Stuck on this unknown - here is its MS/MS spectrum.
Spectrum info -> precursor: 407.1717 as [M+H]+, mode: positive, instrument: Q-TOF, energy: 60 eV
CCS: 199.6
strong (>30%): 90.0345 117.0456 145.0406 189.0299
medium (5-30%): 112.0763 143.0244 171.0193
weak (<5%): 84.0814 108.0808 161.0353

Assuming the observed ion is [M+H]+, M is 407.1717 - 1.0073 = 406.1644 Da.
Only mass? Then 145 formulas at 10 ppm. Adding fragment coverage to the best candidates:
C14H24ClFN8O3 +0.1 ppm, 93%
C22H22N4O4 +0.8 ppm, 100%
C15H22N10O2S -0.9 ppm, 100%
C19H23FN4O5 -2.0 ppm, 100%
C18H26F3N2O3P +2.7 ppm, 93%
Fragment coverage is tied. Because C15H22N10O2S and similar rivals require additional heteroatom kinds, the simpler C22H22N4O4 is chosen (+0.8 ppm; RDBE 14).
Fragment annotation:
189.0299 C9H5N2O3+, loss of C13H18N2O
171.0193 C9H3N2O2+, loss of C13H20N2O2
145.0406 C8H5N2O+, loss of C14H18N2O3
117.0456 C7H5N2+, loss of C15H18N2O4
90.0345 C6H4N+, loss of C16H19N3O4
Putative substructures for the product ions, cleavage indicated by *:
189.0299 *C(=O)c1ccc2[nH]nc(C(=O)O)c2c1
171.0193 *C(=O)c1ccc2[nH]nc(C(*)=O)c2c1
117.0456 *c1ccc2[nH]nc(*)c2c1
90.0345 *N(*)c1ccccc1
Best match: CN(C(=O)C1CCN(C(=O)c2ccc3[nH]nc(C(=O)O)c3c2)CC1)c1ccccc1 [C22H22N4O4]
